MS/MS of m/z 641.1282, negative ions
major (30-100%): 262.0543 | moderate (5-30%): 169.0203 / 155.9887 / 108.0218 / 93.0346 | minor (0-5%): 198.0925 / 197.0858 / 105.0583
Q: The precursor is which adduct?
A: [2M-H]-
Q: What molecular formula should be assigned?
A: C15H15NO5S
Q: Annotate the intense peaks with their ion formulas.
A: 262.0543 C13H12NO3S-, 169.0203 C7H7NO2S-, 155.9887 C6H4O3S-, 93.0346 C6H5O-
Q: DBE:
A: 9
Q: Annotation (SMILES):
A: Cc1cccc(NS(=O)(=O)c2ccc(OCC(=O)O)cc2)c1
Q: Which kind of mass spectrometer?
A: Bruker timsTOF Pro 2
Q: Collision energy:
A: 60 eV
Q: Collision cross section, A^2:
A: 233.1
